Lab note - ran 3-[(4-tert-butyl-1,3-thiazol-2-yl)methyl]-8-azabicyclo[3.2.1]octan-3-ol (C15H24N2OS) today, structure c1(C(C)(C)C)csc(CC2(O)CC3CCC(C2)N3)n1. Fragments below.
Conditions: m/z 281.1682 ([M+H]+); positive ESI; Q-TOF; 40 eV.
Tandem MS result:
# MAJOR (above 30% of base peak)
196.1156 [C11H18NS+]
# MODERATE (5-30%)
220.1157 [C13H18NS+] 181.0920 [C10H15NS+] 154.0688 [C8H12NS+] 246.1314 [C15H20NS+] 180.0846 [C10H14NS+] 91.0548 [C7H7+] 156.0842 [C8H14NS+]
CCS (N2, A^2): 165.2
